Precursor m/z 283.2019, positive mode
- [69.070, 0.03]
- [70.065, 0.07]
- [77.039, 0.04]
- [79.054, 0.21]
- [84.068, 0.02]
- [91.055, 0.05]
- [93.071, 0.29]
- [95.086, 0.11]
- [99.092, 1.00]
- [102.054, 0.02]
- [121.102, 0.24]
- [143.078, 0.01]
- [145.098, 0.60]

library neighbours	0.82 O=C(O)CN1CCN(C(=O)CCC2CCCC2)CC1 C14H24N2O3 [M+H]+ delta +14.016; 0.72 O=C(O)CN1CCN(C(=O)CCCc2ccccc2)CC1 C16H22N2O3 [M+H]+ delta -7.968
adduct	[M+H]+
candidate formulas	C15H26N2O3 (+1.0 ppm), C12H27FN2O4 (-3.1 ppm), C9H27N6O2P (+4.7 ppm); 11 CHNOPSFCl formulas within 10 ppm
formula	C15H26N2O3
groups	carboxylic acid; amide; tertiary amine; piperazine
smiles	O=C(O)CN1CCN(C(=O)CCC2CCCCC2)CC1
instrument	Bruker timsTOF Pro 2
collision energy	40 eV
ccs	181.0
